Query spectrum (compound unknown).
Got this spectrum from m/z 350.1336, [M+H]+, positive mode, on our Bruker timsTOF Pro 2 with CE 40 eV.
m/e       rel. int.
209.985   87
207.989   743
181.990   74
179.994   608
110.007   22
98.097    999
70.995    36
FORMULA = C17H23N3OS2
SMILES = c1(CC(=O)N2CCC(CN(C)C)CC2)csc(-c2cccs2)n1
